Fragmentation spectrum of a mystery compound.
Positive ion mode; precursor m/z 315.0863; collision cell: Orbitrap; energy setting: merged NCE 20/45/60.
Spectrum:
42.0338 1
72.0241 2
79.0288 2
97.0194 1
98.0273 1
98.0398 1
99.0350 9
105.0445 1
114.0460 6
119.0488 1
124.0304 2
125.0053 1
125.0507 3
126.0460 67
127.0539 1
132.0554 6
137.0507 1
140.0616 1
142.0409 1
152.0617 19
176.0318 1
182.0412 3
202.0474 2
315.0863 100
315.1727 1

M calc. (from [M+H]+): 315.0863 - 1.0073 = 314.0790 Da
Formula: C13H10F4N4O, -0.2 ppm, RDBE 9 (one of 36 candidates at 5 ppm).
Peak-by-peak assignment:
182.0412 C9H6F2NO+, loss of C4H5F2N3
152.0617 C7H7FN3+, loss of C6H4F3NO
132.0554 C7H6N3+, loss of C6H5F4NO
126.0460 C5H5FN3+, loss of C8H6F3NO
114.0460 C4H5FN3+, loss of C9H6F3NO
99.0350 C4H4FN2+, loss of C9H7F3N2O
Interpreted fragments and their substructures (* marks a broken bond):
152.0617 *C1CN(c2ncncc2F)C1
132.0554 *c1cncnc1N1CC(*)C1
114.0460 *N(*)c1ncncc1F
99.0350 *c1ncncc1F
This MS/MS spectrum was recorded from C(F)(F)(F)c1cc(OC2CN(c3ncncc3F)C2)ccn1, which has the formula C13H10F4N4O.
